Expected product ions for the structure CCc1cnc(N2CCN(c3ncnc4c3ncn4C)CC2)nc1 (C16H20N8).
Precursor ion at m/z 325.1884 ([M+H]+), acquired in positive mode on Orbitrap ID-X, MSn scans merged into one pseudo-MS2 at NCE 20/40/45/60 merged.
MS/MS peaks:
176.093 1.00 (C8H10N5+)
150.102 0.51 (C8H12N3+)
325.188 0.31 (C16H21N8+)
135.079 0.26 (C7H9N3+)
149.082 0.24
133.051 0.16 (C6H5N4+)
108.081 0.16
93.057 0.11
202.109 0.10 (C10H12N5+)
106.040 0.09 (C5H4N3+)
44.049 0.08 (C2H6N+)
107.060 0.07 (C6H7N2+)
81.045 0.07 (C4H5N2+)
134.071 0.07 (C7H8N3+)
108.068 0.06 (C6H8N2+)
80.049 0.05
79.029 0.05 (C4H3N2+)
135.066 0.05 (C6H7N4+)
54.034 0.05 (C3H4N+)
108.055 0.05 (C5H6N3+)
